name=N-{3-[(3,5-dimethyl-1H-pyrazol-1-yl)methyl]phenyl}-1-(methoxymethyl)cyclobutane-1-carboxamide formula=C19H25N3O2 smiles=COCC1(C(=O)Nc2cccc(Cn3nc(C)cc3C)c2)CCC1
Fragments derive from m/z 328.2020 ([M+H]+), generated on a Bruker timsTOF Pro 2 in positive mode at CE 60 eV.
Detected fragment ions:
77.039:30[C6H5+] 79.055:27[C6H7+] 84.057:14 91.055:83[C7H7+] 106.066:49[C7H8N+] 115.055:20 117.065:19 118.066:17[C8H8N+] 128.063:15 129.067:18 130.067:40[C9H8N+] 131.075:21[C9H9N+] 132.045:29[C8H6NO+] 134.061:21[C8H8NO+] 143.074:34[C10H9N+] 144.081:100[C10H10N+] 156.082:20[C11H10N+] 157.090:21[C11H11N+] 167.074:27[C12H9N+] 172.076:21[C11H10NO+]
Collision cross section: 178.5
